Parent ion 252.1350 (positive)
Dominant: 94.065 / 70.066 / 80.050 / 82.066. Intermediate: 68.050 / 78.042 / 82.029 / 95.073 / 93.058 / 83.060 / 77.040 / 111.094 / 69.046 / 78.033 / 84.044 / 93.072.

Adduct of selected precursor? [M+H]+
Mass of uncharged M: 251.1270
Elemental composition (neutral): C12H17N3O3
Give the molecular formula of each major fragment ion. 94.065 C6H8N+, 82.066 C5H8N+, 80.050 C5H6N+, 70.066 C4H8N+, 68.050 C4H6N+
Do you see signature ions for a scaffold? 70.066 = pyrrolinium (proline/pyrrolidine immonium)
Which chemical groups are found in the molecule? lactam
Which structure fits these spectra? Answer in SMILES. C(C)Cc1nn(C2CCN(C3CC3)C2=O)c(=O)o1
What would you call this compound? 3-(1-cyclopropyl-2-oxopyrrolidin-3-yl)-5-propyl-2,3-dihydro-1,3,4-oxadiazol-2-one
Instrument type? Bruker timsTOF Pro 2
Energy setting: 60 eV
CCS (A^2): 155.8
